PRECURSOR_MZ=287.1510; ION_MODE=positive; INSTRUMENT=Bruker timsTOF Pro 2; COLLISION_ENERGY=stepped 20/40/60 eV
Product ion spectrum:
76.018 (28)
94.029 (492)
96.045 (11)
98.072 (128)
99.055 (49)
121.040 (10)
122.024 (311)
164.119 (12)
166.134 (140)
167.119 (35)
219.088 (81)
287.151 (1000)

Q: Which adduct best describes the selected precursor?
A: [M+H]+
Q: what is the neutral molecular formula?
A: C15H18N4O2
Q: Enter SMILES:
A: C1CCCC1c1cc(NC(=O)c2cncc(O)c2)n(C)n1
